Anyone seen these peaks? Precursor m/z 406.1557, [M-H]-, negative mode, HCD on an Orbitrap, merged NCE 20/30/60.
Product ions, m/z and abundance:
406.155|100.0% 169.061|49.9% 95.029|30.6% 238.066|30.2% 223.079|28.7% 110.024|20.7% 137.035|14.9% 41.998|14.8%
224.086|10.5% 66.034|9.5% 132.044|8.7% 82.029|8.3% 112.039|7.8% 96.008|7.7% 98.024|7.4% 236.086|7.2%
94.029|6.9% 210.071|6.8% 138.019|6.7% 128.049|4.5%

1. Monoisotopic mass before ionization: 407.1645
2. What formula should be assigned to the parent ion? C23H21FN3O3-
3. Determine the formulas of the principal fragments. 224.086 C15H11FN-; 169.061 C7H9N2O3-; 137.035 C6H5N2O2-; 110.024 C5H4NO2-; 95.029 C6H4F-; 82.029 C4H4NO-; 66.034 C4H4N-; 41.998 CNO-
4. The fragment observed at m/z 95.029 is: C6H4F-
5. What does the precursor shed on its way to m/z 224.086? C8H10N2O3
6. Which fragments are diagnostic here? 41.998 = cyanate
7. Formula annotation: C23H22FN3O3
8. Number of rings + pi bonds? 14
9. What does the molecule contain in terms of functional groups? amide; methoxy; benzene ring; indole; aryl fluoride
10. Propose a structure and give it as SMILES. COc1cc(CCC(=O)NCC(c2ccc(F)cc2)c2c[nH]c3ccccc23)on1
